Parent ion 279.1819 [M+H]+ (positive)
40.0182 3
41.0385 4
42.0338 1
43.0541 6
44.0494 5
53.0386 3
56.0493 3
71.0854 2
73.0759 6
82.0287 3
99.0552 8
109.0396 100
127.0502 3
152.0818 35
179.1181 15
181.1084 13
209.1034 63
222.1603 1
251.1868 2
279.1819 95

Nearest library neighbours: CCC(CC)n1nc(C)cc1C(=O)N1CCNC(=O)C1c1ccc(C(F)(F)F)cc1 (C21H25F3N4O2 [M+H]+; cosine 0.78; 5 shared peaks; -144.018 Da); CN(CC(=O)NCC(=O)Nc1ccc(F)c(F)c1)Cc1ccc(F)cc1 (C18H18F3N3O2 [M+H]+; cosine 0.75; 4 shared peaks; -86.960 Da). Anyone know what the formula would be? C14H22N4O2. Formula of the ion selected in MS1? C14H23N4O2+. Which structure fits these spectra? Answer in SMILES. CCC(CC)n1ncc(C(=O)N2CCNC(=O)C2)c1C. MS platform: Orbitrap ID-X, MSn scans merged into one pseudo-MS2. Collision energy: stepped or merged NCE 15/20/40/60.
